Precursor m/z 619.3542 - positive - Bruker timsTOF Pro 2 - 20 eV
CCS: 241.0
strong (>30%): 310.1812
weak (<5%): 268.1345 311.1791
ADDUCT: [2M+H]+
NEUTRAL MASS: 309.1740
FORMULA: C17H24FNO3
SMILES: C(O)C1CC(F)CN1C(=O)COc1cc(C)ccc1C(C)C
